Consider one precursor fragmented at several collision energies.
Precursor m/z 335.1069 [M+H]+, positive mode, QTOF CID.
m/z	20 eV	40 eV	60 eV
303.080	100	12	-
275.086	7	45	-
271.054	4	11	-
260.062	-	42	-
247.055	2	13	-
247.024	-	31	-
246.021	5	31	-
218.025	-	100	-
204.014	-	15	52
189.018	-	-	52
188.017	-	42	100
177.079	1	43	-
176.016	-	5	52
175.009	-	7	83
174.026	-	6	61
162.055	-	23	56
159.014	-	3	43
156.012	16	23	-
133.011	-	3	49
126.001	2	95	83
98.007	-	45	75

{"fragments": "303.080 C15H15N2O3S+, 275.086 C14H15N2O2S+, 271.054 C14H11N2O2S+, 260.062 C13H12N2O2S+, 247.055 C12H11N2O2S+, 246.021 C12H8NO3S+, 177.079 C10H11NO2+, 162.055 C9H8NO2+", "formula": "C16H18N2O4S", "smiles": "COCc1ncsc1C(=O)N1CC(C)Oc2ccc(OC)cc21"}
